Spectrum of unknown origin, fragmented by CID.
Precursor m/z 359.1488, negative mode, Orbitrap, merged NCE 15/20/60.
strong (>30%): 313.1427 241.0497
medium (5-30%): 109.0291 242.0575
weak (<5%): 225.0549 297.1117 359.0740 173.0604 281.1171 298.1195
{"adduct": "[M+HCOO]-", "precursor_ion": "C20H23O6-", "formula": "C19H22O4", "rdbe": "9", "np_class": "Shikimates and Phenylpropanoids / Lignans", "name": "(+)-(7'S,8S,8'S)-3',4,4'-trihydroxy-5-methoxy-2,7'-cyclolignan", "smiles": "Oc1cc(C2c3cc(O)c(OC)cc3CC(C)C2C)ccc1O"}
